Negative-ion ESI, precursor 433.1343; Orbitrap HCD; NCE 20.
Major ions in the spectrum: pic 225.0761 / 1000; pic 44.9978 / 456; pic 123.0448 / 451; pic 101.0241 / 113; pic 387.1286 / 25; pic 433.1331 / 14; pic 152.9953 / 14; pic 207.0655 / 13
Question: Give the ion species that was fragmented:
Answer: [M+HCOO]-
Question: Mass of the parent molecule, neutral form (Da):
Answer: 388.1369
Question: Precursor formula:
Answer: C18H25O12-
Question: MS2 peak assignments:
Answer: 225.0761 C11H13O5-; 123.0448 C7H7O2-; 44.9978 CHO2-
Question: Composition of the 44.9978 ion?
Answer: CHO2-
Question: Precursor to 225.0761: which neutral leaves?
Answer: C7H12O7
Question: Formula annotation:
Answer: C17H24O10
Question: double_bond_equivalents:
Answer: 6
Question: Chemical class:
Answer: Terpene glycosides
Question: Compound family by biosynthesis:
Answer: Terpenoids / Monoterpenoids
Question: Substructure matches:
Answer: ester; alcohol; methoxy; glycoside
Question: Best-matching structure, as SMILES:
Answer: COC(=O)C1=COC(OC2OC(CO)C(O)C(O)C2O)C2C(CO)=CCC12
Question: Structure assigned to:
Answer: Geniposide
